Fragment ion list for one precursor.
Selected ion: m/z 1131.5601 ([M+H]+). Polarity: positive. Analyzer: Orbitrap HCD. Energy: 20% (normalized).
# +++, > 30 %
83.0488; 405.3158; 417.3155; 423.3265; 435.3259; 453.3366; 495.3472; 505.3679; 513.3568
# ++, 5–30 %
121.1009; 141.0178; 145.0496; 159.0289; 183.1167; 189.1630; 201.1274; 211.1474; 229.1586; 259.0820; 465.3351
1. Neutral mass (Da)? 1130.5509
2. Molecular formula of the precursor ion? C55H87O24+
3. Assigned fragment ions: 513.3568 C32H49O5+, 495.3472 C32H47O4+, 145.0496 C6H9O4+, 121.1009 C9H13+, 83.0488 C5H7O+
4. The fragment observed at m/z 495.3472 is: C32H47O4+
5. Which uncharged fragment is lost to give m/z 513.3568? C23H38O19
6. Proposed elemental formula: C55H86O24
7. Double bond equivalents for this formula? 13
8. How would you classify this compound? Lipids and lipid-like molecules > Prenol lipids > Terpene glycosides
9. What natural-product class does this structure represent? Terpenoids > Triterpenoids > Oleanane triterpenoids
10. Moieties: carboxylic acid; ester; alcohol; glycoside
11. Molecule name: beta-Escin
12. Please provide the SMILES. CC=C(C)C(=O)OC1C(OC(C)=O)C2(CO)C(O)CC3(C)C(=CCC4C5(C)CCC(OC6OC(C(=O)O)C(OC7OC(CO)C(O)C(O)C7O)C(O)C6OC6OC(CO)C(O)C(O)C6O)C(C)(CO)C5CCC43C)C2CC1(C)C
13. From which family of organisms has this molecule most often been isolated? Sapindaceae
